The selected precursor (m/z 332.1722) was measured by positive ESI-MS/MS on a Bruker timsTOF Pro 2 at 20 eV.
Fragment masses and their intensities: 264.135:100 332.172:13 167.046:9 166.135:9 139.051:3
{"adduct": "[M+H]+", "formula": "C16H21N5O3", "smiles": "Cn1c(=O)ccn(CC(=O)N2CCCCC2Cn2cccn2)c1=O"}
